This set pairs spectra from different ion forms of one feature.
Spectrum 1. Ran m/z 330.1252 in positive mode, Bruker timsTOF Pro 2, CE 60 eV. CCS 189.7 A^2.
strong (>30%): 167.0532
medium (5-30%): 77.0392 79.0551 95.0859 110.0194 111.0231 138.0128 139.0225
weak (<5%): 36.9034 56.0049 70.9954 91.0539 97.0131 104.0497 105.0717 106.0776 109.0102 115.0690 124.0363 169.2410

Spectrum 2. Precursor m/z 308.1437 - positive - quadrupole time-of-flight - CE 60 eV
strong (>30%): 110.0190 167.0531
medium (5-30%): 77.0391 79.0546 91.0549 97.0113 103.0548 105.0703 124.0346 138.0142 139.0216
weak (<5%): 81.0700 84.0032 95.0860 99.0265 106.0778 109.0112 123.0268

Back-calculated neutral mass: 307.1360 from 330.1252 as [M+Na]+; 307.1364 from 308.1437 as [M+H]+.
Formula: C15H21N3O2S
Fragments: from the [M+Na]+ precursor, 167.0532 C9H11OS+; 139.0225 C7H7OS+; 109.0102 C6H5S+
Smiles: CCCc1cc(C(=O)NC(C)(C)c2noc(C)n2)sc1C
Name: 5-methyl-N-[2-(5-methyl-1,2,4-oxadiazol-3-yl)propan-2-yl]-4-propylthiophene-2-carboxamide
